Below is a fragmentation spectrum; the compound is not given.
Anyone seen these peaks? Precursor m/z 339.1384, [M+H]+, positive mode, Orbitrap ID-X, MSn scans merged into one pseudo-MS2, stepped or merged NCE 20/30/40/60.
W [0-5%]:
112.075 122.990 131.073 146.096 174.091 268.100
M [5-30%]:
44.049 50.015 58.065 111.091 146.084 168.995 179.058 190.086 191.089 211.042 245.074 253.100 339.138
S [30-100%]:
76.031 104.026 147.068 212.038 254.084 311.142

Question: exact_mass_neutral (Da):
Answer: 338.1300
Question: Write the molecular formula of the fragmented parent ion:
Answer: C16H23N2O4S+
Question: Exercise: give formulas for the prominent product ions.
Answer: 254.084 C12H16NO3S+, 212.038 C9H10NO3S+, 147.068 C9H9NO+
Question: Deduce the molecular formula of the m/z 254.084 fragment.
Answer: C12H16NO3S+
Question: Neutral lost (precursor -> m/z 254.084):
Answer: C4H7NO
Question: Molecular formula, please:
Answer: C16H22N2O4S
Question: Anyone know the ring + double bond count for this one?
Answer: 7
Question: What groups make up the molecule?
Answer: amide; lactam; sulfone; benzene ring; piperazine
Question: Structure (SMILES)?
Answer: CC(C)S(=O)(=O)c1cccc(C(=O)N2CCNC(=O)C2(C)C)c1
